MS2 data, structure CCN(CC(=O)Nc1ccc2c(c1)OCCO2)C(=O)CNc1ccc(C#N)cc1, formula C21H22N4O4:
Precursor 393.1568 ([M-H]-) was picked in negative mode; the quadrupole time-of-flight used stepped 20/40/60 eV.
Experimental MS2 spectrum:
242.0940	100
149.0118	26
117.0462	20
207.0780	19
235.1093	14
393.1585	8
122.0252	8
213.0547	7
157.0407	7
102.0353	6
308.1049	5
